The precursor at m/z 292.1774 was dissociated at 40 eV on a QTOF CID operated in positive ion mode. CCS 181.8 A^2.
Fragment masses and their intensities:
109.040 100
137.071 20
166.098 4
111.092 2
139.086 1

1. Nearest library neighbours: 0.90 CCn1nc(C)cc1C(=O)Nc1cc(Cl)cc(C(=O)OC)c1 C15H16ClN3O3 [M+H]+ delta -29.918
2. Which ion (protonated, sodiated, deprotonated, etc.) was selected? [M+H]+
3. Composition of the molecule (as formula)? C14H21N5O2
4. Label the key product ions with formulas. 166.098 C8H12N3O+; 137.071 C7H9N2O+; 109.040 C5H5N2O+
5. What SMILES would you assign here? n1(CC)nc(C)cc1C(=O)NCc1noc(C(C)(C)C)n1
